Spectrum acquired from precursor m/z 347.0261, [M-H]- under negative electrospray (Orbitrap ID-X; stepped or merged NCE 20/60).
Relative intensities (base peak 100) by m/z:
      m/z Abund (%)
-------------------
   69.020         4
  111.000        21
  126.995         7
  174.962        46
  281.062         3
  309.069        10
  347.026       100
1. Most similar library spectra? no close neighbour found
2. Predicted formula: C16H13ClN2O3S
3. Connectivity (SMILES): Cc1ccccc1-c1noc(CS(=O)(=O)c2ccc(Cl)cc2)n1
